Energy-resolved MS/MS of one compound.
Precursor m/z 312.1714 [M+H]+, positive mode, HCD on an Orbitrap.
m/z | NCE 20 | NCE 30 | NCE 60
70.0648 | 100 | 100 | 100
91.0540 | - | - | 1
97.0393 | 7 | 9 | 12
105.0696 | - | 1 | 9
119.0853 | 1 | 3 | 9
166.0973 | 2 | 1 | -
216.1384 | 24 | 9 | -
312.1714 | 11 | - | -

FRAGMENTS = 216.1384 C14H18NO+, 97.0393 C4H5N2O+, 70.0648 C4H8N+
FORMULA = C18H21N3O2
SMILES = Cc1cccc(CCC(=O)N2CCC(Oc3ncccn3)C2)c1
